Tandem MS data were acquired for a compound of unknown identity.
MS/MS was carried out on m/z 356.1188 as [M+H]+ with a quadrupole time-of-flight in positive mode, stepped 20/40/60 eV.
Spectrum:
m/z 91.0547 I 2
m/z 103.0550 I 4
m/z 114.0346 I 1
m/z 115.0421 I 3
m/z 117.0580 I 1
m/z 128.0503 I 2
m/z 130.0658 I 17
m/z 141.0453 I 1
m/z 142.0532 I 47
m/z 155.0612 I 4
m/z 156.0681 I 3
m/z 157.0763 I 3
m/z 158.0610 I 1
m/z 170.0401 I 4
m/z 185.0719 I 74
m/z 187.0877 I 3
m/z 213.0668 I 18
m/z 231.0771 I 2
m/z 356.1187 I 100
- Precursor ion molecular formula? C17H18N5O2S+
- Label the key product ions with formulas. 213.0668 C12H9N2O2+; 185.0719 C11H9N2O+; 142.0532 C9H6N2+
- What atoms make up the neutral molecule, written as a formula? C17H17N5O2S
- SMILES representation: C(=O)(Nc1nnc(C(C)C)s1)c1nn(-c2ccc(C)cc2)ccc1=O
